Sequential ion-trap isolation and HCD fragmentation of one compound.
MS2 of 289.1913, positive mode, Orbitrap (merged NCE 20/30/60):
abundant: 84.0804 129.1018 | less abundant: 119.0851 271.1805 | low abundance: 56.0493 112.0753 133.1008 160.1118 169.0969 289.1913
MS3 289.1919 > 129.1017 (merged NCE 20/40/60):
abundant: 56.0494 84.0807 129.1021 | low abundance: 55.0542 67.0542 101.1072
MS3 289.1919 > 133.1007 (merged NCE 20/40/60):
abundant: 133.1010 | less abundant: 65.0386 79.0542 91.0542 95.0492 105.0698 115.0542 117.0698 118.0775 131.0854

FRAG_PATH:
C17H25N2O2+ -(C11H12O)-> C6H13N2O+
C17H25N2O2+ -(C7H12N2O2)-> C10H13+
- Selected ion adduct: [M+H]+
- Suggest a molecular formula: C17H24N2O2
- Elucidated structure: Cc1ccc(CCC(=O)NC2CCCCNC2=O)c(C)c1
